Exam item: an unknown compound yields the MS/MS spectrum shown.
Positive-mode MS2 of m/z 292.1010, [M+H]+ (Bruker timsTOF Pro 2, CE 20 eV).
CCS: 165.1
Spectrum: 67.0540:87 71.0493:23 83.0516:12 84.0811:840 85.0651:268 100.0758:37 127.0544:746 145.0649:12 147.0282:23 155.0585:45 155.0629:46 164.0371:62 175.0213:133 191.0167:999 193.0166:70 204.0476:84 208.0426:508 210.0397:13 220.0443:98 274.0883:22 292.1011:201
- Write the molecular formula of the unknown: C15H17NO3S
- Assigned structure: O=S(=O)(NCC1CCCO1)c1ccc2ccccc2c1
